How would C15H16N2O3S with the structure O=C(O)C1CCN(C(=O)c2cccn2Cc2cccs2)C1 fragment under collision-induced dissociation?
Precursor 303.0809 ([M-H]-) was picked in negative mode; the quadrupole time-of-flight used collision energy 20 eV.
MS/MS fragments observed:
162.0382 9 C9H8NS-
163.0872 3 C9H11N2O-
166.0694 45
205.0437 14 C10H9N2OS-
259.0908 87 C14H15N2OS-
303.0806 100 C15H15N2O3S-
Collision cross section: 179.4
